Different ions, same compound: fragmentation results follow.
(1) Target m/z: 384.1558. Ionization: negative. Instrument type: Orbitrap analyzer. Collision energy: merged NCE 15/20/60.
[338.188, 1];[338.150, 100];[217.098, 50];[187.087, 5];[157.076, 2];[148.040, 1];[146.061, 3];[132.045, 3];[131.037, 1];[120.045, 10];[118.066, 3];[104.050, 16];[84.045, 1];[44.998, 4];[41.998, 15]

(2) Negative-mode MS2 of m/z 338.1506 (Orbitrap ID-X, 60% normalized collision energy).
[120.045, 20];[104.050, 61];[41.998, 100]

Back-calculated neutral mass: 339.1576 from 384.1558 as [M+HCOO]-, 339.1579 from 338.1506 as [M-H]-.
Which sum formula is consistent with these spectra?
C19H21N3O3
Label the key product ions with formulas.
from the [M-H]- precursor, 120.045 C7H6NO-; 104.050 C7H6N-; 41.998 CNO-
Structure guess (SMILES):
O=C(NC(Cc1cccnc1)C(=O)NC1CCOC1)c1ccccc1
